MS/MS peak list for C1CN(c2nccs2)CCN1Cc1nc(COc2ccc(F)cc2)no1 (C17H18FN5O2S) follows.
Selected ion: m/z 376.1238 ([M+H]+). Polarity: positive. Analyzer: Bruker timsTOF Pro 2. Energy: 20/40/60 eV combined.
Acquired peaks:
{"ions": [[80.0497,9,"C5H6N+"],[82.0653,29,"C5H8N+"],[100.0217,5],[101.0170,12,"C3H5N2S+"],[127.0328,53,"C5H7N2S+"],[139.0329,6,"C6H7N2S+"],[153.0485,14,"C7H9N2S+"],[182.0752,100,"C8H12N3S+"],[184.0714,6],[376.1250,48,"C17H19FN5O2S+"]]}
Ion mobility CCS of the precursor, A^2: 174.7
